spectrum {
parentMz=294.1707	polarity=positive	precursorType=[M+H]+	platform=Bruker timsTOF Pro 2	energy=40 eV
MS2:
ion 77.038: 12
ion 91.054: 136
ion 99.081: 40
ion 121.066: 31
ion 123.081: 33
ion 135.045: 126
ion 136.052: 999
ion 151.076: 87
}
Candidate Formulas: C16H23NO4 (+2.4 ppm), C17H24FNS (+7.1 ppm), C16H24ClN3 (-8.4 ppm); 15 CHNOPSFCl formulas within 10 ppm
Formula: C16H23NO4
Precursor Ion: C16H24NO4+
Rdbe: 6
Smiles: COc1cccc(CNC(=O)C2CCCOC2C)c1OC
